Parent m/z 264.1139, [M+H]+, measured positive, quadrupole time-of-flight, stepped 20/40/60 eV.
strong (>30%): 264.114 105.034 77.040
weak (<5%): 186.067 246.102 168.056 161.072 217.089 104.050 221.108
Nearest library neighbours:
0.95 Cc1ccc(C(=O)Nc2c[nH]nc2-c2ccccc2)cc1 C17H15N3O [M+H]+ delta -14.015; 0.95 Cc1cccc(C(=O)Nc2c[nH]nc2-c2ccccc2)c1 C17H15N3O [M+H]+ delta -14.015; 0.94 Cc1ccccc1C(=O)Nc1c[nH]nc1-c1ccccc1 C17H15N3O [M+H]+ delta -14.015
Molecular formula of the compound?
C16H13N3O
Identify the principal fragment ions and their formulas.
105.034 C7H5O+; 77.040 C6H5+
Informative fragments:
105.034 = benzoyl, 77.040 = phenyl
Groups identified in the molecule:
amide; benzene ring; pyrazole
Translate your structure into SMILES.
O=C(Nc1c[nH]nc1-c1ccccc1)c1ccccc1
Structure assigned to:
N-(3-phenyl-1H-pyrazol-4-yl)benzamide
